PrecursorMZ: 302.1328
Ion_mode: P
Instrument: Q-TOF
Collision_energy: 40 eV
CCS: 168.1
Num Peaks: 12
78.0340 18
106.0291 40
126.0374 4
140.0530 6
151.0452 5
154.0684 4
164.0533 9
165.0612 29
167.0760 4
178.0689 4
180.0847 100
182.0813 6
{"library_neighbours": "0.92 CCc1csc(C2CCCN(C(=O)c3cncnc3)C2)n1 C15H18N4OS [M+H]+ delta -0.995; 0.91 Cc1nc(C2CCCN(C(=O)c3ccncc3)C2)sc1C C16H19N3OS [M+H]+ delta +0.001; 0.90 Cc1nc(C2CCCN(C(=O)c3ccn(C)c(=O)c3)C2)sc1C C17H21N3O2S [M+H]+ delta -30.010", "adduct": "[M+H]+", "formula": "C16H19N3OS", "groups": "amide, pyridine, piperidine, thiazole", "smiles": "CCc1csc(C2CCCN(C(=O)c3ccncc3)C2)n1"}
